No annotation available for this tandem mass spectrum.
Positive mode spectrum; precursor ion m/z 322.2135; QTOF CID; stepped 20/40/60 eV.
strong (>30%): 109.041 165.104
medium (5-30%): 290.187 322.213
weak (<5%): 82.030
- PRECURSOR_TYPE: [M+H]+
- Predicted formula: C17H27N3O3
- Elucidated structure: COC(=O)C1CCCCC1NC(=O)c1cnn(CC(C)C)c1C
- Compound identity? methyl 2-[5-methyl-1-(2-methylpropyl)-1H-pyrazole-4-amido]cyclohexane-1-carboxylate
